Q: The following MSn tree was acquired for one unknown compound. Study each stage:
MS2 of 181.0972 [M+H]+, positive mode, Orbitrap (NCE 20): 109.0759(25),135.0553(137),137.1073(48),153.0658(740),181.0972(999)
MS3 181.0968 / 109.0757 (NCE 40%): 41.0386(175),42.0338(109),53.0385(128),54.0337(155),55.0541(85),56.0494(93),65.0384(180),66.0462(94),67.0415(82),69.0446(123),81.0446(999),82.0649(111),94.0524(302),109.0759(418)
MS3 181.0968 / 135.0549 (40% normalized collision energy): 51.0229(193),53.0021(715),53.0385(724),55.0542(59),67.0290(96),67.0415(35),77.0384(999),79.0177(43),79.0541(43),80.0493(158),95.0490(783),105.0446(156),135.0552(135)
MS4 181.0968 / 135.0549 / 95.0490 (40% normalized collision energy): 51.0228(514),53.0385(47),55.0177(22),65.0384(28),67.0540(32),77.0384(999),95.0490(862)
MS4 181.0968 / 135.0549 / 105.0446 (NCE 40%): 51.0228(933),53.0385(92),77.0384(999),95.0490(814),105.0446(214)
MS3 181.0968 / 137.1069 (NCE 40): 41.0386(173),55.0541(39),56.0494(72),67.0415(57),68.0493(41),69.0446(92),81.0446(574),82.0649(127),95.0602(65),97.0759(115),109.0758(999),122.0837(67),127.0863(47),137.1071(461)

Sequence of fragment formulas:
C9H13N2O2+, minus C3H4O2 gives C6H9N2+
C9H13N2O2+, minus C2H6O gives C7H7N2O+, minus CN2 gives C6H7O+
C9H13N2O2+, minus C2H6O gives C7H7N2O+, minus CH2O gives C6H5N2+
C9H13N2O2+, minus CO2 gives C8H13N2+
Chemical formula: C9H12N2O2. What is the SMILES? CCn1nc(C2CC2)cc1C(=O)O.
